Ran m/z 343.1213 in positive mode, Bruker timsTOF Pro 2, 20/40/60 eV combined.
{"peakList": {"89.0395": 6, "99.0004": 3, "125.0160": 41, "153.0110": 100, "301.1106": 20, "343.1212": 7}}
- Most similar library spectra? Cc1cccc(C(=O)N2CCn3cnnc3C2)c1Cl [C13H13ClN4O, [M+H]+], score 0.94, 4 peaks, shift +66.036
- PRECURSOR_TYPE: [M+H]+
- Which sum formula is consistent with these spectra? C19H19ClN2O2
- What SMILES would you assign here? CC(=O)N1CCCN(C(=O)c2ccc(C)c(Cl)c2)c2ccccc21
